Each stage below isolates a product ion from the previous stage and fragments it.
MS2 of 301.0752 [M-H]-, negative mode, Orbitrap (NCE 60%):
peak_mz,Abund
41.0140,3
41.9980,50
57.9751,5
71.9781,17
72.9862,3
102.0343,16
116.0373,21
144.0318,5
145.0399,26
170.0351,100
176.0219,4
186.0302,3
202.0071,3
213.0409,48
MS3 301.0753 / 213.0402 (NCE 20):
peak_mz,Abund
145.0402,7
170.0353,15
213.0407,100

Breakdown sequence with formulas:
C14H13N4O2S-, minus C4H8S gives C10H5N4O2-
1. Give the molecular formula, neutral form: C14H14N4O2S
2. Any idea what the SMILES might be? CCCCSc1nc(=O)c2nc3ccccc3c(=O)n2[nH]1
